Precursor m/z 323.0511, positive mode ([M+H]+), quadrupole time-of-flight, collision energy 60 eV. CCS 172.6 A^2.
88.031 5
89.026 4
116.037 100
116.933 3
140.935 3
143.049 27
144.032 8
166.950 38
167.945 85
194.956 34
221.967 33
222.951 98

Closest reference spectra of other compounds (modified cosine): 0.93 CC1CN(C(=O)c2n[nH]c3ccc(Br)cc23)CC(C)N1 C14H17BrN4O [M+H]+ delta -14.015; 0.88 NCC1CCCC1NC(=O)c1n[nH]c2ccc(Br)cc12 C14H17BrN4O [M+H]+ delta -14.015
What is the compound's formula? C13H15BrN4O
Number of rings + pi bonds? 8
Structural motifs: amide, secondary amine, benzene ring, piperazine, pyrazole, aryl bromide
Molecular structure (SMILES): CC1CN(C(=O)c2n[nH]c3ccc(Br)cc23)CCN1
